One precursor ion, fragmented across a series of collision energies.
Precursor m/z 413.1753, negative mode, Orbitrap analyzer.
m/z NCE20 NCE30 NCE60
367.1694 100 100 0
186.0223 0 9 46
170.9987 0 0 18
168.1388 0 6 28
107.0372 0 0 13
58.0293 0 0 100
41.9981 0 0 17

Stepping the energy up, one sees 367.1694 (C18H27N2O4S-) lose its lead to 58.0293 (C2H4NO-).
Q: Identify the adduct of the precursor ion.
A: [M+HCOO]-
Q: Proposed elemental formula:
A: C18H28N2O4S
Q: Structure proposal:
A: c1cc(S(=O)(=O)NCCC(=O)NC2CCCCCCC2)ccc1OC
